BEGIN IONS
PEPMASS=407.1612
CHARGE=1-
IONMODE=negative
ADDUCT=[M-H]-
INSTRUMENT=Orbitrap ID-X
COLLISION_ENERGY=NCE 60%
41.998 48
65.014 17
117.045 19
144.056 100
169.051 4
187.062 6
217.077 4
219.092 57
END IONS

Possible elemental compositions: C23H30ClFOS (-1.3 ppm), C24H20N6O (-3.4 ppm), C16H21FN8O4 (+3.7 ppm); 70 CHNOPSFCl formulas within 5 ppm. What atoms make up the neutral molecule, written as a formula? C24H20N6O. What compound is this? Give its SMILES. O=C(NC(Cc1ccccc1)c1nc2ccccc2[nH]1)c1cc(-c2ccccn2)n[nH]1.
